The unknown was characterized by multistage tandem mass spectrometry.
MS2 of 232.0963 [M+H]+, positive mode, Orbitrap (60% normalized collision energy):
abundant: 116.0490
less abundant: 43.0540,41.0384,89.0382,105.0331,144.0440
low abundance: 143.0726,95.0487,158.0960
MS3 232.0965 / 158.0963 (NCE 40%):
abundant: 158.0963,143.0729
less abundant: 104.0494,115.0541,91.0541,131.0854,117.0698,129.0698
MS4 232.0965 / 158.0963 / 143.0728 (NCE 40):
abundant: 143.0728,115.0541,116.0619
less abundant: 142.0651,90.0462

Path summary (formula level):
C13H14NO3+, minus C2H2O3 gives C11H12N+, minus CH3 gives C10H9N+
1. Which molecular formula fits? C13H13NO3
2. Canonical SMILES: c1ccccc1-c1nc(C(=O)O)c(C(C)C)o1
